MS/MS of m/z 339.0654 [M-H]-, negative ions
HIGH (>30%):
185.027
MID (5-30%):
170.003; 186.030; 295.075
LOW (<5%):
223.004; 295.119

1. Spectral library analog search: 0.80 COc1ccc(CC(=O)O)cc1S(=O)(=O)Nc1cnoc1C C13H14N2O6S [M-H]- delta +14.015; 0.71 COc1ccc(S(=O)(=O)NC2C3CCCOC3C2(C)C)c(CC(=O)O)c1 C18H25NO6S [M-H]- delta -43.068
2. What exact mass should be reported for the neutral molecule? 340.0729
3. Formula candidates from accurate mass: C8H15ClFN8O2P (-0.4 ppm), C14H16N2O6S (-0.7 ppm), C11H20ClF3O4S (+1.1 ppm), C12H16ClF3N4S (-2.8 ppm), C15H12N6O2S (-4.6 ppm); 115 CHNOPSFCl formulas within 10 ppm
4. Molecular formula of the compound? C14H16N2O6S
5. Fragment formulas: 295.075 C13H15N2O4S-; 185.027 C8H9O3S-; 170.003 C7H6O3S-
6. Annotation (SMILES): CCc1oncc1NS(=O)(=O)c1ccc(OC)c(CC(=O)O)c1
7. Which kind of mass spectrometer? Bruker timsTOF Pro 2
8. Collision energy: 20 eV
9. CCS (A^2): 186.8
